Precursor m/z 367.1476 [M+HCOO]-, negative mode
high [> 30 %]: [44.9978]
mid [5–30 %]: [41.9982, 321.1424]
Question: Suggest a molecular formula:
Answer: C17H20F2N2O2
Question: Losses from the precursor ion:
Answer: CH2O2 (formic acid from the adduct) to 321.1424
Question: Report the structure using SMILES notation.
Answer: NC(=O)c1cccc2c1CCCN2C(=O)C1CCC(F)(F)CC1
Question: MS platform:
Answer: Orbitrap ID-X, MSn scans merged into one pseudo-MS2
Question: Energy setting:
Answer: NCE 15/20/40/60 merged
